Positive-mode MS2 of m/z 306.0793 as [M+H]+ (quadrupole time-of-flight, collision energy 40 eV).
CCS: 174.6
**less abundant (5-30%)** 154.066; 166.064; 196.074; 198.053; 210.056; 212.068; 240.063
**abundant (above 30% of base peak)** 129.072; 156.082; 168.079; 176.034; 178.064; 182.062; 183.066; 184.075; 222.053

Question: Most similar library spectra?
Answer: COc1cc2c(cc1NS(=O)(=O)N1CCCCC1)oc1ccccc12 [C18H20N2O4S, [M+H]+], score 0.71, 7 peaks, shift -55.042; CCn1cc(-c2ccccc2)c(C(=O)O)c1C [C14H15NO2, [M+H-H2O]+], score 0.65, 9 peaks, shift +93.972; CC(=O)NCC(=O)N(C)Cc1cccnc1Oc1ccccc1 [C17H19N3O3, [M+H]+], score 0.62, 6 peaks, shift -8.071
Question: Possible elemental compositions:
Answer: C15H15NO4S (-0.5 ppm), C14H13FN3O2P (-3.0 ppm), C15H12FNO5 (+6.8 ppm), C12H17Cl2N3O2 (+7.3 ppm); 51 CHNOPSFCl formulas within 10 ppm
Question: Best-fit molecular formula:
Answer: C15H15NO4S
Question: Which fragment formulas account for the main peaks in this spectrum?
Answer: 176.034 C9H6NO3+
Question: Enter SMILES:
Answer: COCc1cc(NC(=O)Cc2cccs2)cc(C(=O)O)c1
Question: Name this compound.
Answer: 3-(methoxymethyl)-5-[2-(thiophen-2-yl)acetamido]benzoic acid
